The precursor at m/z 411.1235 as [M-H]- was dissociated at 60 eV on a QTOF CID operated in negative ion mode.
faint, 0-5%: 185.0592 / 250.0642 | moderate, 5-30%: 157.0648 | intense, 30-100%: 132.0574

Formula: C19H20N6O3S
Fragments: 132.0574 C7H6N3-
Smiles: CCn1c(CCC(=O)Nc2nc3ccccc3[nH]2)nc2cc(S(N)(=O)=O)ccc21
